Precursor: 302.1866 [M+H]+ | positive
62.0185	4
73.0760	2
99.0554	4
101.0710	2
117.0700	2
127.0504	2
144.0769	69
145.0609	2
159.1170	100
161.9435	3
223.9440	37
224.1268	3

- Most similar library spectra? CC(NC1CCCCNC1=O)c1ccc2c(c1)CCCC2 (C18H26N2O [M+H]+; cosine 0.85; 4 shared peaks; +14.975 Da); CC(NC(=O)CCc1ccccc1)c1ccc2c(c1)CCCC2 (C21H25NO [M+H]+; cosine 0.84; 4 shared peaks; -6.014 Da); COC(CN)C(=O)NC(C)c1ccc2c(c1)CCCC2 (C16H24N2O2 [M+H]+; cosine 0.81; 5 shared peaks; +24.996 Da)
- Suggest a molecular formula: C17H23N3O2
- Assign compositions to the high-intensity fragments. 159.1170 C12H15+; 144.0769 C5H10N3O2+; 99.0554 C4H7N2O+
- Instrument: Orbitrap ID-X
- Energy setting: 15% (normalized)
